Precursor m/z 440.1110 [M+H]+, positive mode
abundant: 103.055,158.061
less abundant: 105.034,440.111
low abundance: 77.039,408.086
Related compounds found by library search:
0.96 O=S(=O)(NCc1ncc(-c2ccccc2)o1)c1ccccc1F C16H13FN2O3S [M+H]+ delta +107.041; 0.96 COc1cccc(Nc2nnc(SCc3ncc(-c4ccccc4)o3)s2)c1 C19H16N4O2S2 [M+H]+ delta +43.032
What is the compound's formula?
C22H21N3O3S2
Precursor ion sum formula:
C22H22N3O3S2+
What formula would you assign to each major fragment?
158.061 C10H8NO+, 77.039 C6H5+
Which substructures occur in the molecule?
methoxy; thioether; benzene ring; thiophene; pyrimidine
In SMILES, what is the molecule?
c1nc(CSc2nc3sc4c(c3c(=O)n2CCOC)CCC4)oc1-c1ccccc1
MS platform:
Bruker timsTOF Pro 2
CE:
stepped 20/40/60 eV
CCS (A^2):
206.8
